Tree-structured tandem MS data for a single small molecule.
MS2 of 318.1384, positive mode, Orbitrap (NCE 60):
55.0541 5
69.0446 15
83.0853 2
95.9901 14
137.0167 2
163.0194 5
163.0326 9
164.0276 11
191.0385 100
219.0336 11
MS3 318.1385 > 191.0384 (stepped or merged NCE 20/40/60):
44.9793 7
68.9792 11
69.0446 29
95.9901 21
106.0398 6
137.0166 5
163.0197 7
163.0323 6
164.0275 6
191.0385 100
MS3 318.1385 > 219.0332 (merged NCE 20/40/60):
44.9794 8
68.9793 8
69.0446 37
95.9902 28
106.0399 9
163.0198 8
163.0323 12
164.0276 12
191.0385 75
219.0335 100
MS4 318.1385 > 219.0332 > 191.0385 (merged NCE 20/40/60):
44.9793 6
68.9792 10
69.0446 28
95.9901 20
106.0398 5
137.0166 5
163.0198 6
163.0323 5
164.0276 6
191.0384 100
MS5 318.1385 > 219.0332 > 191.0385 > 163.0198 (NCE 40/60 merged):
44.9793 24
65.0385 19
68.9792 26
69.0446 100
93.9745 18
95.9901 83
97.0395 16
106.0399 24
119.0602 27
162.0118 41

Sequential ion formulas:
C15H20N5OS+ -(C7H13NO)-> C8H7N4S+
C15H20N5OS+ -(C6H13N)-> C9H7N4OS+ -(CO)-> C8H7N4S+ -(CH2N)-> C7H5N3S+
{"adduct": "[M+H]+", "formula": "C15H19N5OS", "smiles": "O=C(CSc1ccc(-n2cccn2)nn1)NC1CCCCC1"}
